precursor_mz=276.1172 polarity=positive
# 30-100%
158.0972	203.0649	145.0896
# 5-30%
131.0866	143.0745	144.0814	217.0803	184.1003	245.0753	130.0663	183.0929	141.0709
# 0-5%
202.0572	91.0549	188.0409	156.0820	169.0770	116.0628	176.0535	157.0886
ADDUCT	[M+H]+
NEUTRAL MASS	275.1092
CANDIDATE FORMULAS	C10H20ClF2NO3 (-0.2 ppm), C14H17N3OS (+2.5 ppm), C12H22NO2PS (-3.5 ppm), C10H17N3O6 (-6.6 ppm), C16H15F2NO (-8.2 ppm); 26 CHNOPSFCl formulas within 10 ppm
FORMULA	C14H17N3OS
PRECURSOR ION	C14H18N3OS+
NEUTRAL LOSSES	CH5N (methylamine) to 245.0753
GROUPS	amide, thioether, benzene ring, imidazole
SMILES	CNC(=O)CSc1nccn1-c1cc(C)cc(C)c1
INSTRUMENT	Bruker timsTOF Pro 2
COLLISION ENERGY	40 eV
CCS	166.1
